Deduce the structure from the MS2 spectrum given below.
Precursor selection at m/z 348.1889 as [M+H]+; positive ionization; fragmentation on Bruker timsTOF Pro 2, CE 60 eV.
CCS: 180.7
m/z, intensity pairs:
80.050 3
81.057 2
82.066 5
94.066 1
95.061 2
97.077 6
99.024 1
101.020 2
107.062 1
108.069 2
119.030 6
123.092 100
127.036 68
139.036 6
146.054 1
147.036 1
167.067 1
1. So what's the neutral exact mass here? 347.1809
2. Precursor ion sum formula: C19H24F2N3O+
3. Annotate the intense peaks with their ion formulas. 139.036 C8H5F2+; 127.036 C7H5F2+; 97.077 C5H9N2+; 82.066 C5H8N+
4. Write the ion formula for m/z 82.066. C5H8N+
5. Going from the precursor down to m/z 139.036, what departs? C11H19N3O
6. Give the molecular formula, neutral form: C19H23F2N3O
7. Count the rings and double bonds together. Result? 9
8. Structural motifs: amide; benzene ring; pyrazole; aryl fluoride
9. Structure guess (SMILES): Cc1n[nH]c(C)c1C(C)CC(=O)NCC1(c2c(F)cccc2F)CC1
